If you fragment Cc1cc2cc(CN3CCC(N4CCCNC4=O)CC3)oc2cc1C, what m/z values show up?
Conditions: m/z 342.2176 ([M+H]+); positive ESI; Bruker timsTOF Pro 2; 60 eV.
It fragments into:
    (91.0546,0.203)
    (115.0545,0.105)
    (116.0623,0.165)
    (129.0704,0.049)
    (131.0858,0.042)
    (144.0573,0.129)
    (158.0729,0.033)
    (159.0811,1.000)
